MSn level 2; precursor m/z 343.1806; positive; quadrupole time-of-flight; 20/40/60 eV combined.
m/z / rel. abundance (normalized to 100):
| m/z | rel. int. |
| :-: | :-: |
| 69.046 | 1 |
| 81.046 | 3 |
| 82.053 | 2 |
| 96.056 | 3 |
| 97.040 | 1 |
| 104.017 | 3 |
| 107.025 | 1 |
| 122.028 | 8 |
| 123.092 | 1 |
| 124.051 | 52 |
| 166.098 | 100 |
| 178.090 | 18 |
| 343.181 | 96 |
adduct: [M+H]+
precursor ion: C15H27N4O3S+
formula: C15H26N4O3S
rdbe: 5
smiles: CC(C)c1nn(C)cc1NC(=O)N1CCC(C)(C)S(=O)(=O)CC1
